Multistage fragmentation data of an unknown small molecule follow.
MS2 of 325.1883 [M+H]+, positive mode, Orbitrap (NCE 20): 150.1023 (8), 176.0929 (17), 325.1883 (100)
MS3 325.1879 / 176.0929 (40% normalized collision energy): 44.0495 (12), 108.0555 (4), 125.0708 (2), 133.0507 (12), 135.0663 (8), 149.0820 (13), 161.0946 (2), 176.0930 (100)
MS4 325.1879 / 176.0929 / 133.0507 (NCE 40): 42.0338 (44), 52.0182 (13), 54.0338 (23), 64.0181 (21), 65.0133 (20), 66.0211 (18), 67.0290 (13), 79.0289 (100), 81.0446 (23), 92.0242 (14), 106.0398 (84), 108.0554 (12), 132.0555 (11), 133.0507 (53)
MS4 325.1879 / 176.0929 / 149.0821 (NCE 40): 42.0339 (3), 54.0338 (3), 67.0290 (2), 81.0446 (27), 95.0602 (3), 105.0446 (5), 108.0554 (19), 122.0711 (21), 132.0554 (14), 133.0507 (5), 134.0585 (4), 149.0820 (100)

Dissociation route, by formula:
C16H21N8+, minus C8H11N3 gives C8H10N5+, minus C2H5N gives C6H5N4+
C16H21N8+, minus C8H11N3 gives C8H10N5+, minus CHN gives C7H9N4+
Empirical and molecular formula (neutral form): C16H20N8
Identify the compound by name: 6-[4-(5-ethylpyrimidin-2-yl)piperazin-1-yl]-9-methyl-9H-purine
Identify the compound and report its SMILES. CCc1cnc(N2CCN(c3ncnc4c3ncn4C)CC2)nc1
